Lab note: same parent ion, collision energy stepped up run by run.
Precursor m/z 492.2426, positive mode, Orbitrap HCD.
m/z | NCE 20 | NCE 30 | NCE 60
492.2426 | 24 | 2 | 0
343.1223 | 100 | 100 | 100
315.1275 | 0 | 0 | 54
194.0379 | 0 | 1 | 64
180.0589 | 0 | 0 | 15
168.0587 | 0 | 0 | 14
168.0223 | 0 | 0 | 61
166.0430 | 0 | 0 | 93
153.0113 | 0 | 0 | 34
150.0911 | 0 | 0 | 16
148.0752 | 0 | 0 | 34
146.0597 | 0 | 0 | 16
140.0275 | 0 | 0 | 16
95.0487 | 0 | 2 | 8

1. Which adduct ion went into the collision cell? [M+H]+
2. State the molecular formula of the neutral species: C27H33N5O2S
3. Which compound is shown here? 2-({6-[4-(2-METHOXYPHENYL)PIPERAZIN-1-YL]PYRIMIDIN-4-YL}SULFANYL)-N-(4-PHENYLBUTAN-2-YL)ACETAMIDE
4. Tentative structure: C(CC(C)NC(=O)CSc1cc(N2CCN(c3ccccc3OC)CC2)ncn1)c1ccccc1
